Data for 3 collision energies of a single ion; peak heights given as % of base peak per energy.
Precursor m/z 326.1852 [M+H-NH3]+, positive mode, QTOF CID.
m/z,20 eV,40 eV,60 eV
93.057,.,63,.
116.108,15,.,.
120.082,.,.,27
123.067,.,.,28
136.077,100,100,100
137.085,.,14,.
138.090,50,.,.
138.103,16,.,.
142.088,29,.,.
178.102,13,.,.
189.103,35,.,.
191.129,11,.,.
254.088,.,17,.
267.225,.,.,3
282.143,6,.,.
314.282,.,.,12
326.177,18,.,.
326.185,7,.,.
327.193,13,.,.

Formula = C19H26N4O2
Smiles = COc1ccccc1N1CCC(NC(=O)CCc2cnn(C)c2)CC1
